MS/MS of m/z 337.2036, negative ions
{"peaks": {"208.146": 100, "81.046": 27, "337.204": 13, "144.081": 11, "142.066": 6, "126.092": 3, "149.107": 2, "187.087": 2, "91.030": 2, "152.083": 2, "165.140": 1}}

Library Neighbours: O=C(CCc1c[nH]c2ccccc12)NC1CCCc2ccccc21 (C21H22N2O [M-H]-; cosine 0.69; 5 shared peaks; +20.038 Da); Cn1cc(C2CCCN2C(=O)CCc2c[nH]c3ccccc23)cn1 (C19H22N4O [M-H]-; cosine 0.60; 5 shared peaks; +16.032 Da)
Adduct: [M-H]-
Formula: C20H26N4O
Fragments: 208.146 C11H18N3O-, 144.081 C10H10N-, 142.066 C10H8N-, 126.092 C7H12NO-, 81.046 C4H5N2-
Smiles: Cn1cc(C(NC(=O)CCc2c[nH]c3ccccc23)C(C)(C)C)cn1
Instrument: Bruker timsTOF Pro 2
Collision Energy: 40 eV
Ccs: 178.9
